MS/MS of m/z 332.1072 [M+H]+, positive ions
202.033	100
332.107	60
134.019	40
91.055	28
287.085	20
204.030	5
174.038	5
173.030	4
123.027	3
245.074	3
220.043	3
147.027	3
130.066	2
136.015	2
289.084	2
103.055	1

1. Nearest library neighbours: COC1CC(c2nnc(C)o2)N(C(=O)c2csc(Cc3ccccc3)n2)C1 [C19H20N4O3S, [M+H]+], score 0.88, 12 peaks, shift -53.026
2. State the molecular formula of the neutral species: C16H17N3O3S
3. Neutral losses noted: CH3NO (formamide (or NH3 + CO)) to 287.085
4. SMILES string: NC(=O)C1CN(C(=O)c2csc(Cc3ccccc3)n2)CCO1
5. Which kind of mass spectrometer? Bruker timsTOF Pro 2
6. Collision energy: 20/40/60 eV combined
7. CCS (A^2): 172.9
